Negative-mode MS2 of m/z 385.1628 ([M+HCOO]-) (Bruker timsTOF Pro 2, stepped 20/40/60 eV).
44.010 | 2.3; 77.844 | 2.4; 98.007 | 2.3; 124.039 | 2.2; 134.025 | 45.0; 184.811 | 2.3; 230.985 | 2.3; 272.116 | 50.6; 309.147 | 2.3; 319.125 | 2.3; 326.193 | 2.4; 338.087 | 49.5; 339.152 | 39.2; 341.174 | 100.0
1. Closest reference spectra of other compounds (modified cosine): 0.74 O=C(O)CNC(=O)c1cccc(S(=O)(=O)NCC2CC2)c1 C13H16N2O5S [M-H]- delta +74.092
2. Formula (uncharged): C17H20N6O2
3. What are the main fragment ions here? 341.174 C17H21N6O2-
4. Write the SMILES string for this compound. CCCc1noc2ncc(C(=O)N3CCn4c(CC)nnc4C3)cc12
